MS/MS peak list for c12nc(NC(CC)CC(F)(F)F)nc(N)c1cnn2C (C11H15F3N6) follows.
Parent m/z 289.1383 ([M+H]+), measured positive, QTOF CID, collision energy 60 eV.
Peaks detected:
over 30%: [121.0511 123.0672 148.0622]
5 to 30%: [79.0297 94.0403 119.0356 165.0891]
